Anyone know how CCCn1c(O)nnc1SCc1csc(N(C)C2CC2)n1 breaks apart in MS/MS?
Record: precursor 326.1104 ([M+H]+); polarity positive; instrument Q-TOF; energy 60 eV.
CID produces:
peak 68.0500 29 (C4H6N+); peak 70.0657 34 (C4H8N+); peak 70.9954 71; peak 93.0575 30; peak 94.0652 29; peak 95.0612 32 (C5H7N2+); peak 100.0219 26 (C4H6NS+); peak 107.0734 26; peak 119.0608 27; peak 126.0380 37; peak 133.0765 100; peak 151.0332 93 (C7H7N2S+)
